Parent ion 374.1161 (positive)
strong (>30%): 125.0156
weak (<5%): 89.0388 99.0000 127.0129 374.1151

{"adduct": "[M+H]+", "candidate_formulas": "C20H20ClNO4 (+2.0 ppm), C19H20NO5P (+2.5 ppm), C10H21ClFN7O3S (-2.9 ppm), C14H12F5N7 (+3.7 ppm), C19H15N7S (-5.7 ppm); 114 CHNOPSFCl formulas within 10 ppm", "formula": "C20H20ClNO4", "fragments": "125.0156 C7H6Cl+; 89.0388 C7H5+", "diagnostic_ions": "125.0156 = chlorobenzyl", "smiles": "O=C(O)C1CCN(C(=O)c2ccccc2OCc2ccc(Cl)cc2)CC1", "instrument": "Bruker timsTOF Pro 2", "collision_energy": "stepped 20/40/60 eV", "ccs": "183.6"}
